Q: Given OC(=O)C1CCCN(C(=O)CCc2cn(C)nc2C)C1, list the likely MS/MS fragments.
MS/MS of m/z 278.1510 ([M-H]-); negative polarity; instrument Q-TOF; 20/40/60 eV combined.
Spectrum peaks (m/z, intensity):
-----
278.151 ... 836
234.161 ... 716
166.099 ... 153
128.072 ... 1000
-----
